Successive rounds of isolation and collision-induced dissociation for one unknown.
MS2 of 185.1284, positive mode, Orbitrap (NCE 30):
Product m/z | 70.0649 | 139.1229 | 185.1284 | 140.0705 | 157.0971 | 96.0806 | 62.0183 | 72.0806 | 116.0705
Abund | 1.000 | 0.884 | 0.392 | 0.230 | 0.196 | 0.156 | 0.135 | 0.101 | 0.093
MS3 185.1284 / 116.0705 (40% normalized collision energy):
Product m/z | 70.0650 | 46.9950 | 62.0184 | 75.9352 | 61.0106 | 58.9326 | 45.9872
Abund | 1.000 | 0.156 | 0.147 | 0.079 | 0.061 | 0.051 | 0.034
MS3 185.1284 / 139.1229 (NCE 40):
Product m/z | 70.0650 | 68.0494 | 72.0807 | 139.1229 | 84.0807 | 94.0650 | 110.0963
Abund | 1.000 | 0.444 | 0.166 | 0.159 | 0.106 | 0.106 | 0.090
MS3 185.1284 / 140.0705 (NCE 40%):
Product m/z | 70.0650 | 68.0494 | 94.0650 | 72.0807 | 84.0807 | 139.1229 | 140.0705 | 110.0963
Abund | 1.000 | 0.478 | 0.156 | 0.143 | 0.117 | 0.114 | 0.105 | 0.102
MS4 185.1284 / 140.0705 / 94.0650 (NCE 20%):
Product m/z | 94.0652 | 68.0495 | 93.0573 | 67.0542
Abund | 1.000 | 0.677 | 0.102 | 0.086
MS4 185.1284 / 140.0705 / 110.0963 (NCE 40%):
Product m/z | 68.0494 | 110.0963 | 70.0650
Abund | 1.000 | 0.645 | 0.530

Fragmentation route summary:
C9H17N2O2+, minus C4H7N gives C5H10NO2+
C9H17N2O2+, minus CH2O2 gives C8H15N2+
C9H17N2O2+, minus C2H7N gives C7H10NO2+, minus CH2O2 gives C6H8N+
ADDUCT: [M+H]+
FORMULA: C9H16N2O2
SMILES: O=C(O)C1CCCN1C1CCNC1
